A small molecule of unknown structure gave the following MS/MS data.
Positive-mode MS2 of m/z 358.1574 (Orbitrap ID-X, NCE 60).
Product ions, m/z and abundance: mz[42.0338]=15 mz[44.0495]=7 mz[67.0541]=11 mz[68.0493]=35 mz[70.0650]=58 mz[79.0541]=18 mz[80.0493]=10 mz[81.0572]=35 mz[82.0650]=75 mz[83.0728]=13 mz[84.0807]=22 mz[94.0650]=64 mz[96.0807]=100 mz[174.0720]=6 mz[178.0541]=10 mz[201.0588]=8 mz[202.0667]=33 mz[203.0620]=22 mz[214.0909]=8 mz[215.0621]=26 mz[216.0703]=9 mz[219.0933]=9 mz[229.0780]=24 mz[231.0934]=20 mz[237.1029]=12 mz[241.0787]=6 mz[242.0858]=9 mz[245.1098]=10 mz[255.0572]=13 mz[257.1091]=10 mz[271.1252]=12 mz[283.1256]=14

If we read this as [M+H]+, the neutral should be 358.1574 - 1.0073 = 357.1501 Da.
With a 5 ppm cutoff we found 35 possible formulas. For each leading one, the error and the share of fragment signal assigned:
C10H22F2N7O3P +3.2 ppm, 96%
C19H20FN3O3 +3.5 ppm, 100%
C12H28N3O5PS +3.9 ppm, 97%
C9H18F3N9O3 +4.6 ppm, 95%
Highest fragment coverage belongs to C19H20FN3O3, which deviates by +3.5 ppm and has RDBE 11.
Reading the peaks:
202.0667 C12H9FNO+, loss of C7H12N2O2
96.0807 C6H10N+, loss of C13H11FN2O3
94.0650 C6H8N+, loss of C13H13FN2O3
82.0650 C5H8N+, loss of C14H13FN2O3
81.0572 C5H7N+, loss of C14H14FN2O3
70.0650 C4H8N+, loss of C15H13FN2O3; pyrrolinium (proline/pyrrolidine immonium)
68.0493 C4H6N+, loss of C15H15FN2O3
Which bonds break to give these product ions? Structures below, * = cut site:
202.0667 *c1cc2c(cc1F)c(=O)c(*)cn2C1CC1
96.0807 *CC1CC(*)CN1C
94.0650 *CC1CC(*)CN1C
82.0650 *C1CC(*)N(C)C1
The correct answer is Danofloxacin, C19H20FN3O3, SMILES CN1CC2CC1CN2c1cc2c(cc1F)c(=O)c(C(=O)O)cn2C1CC1.
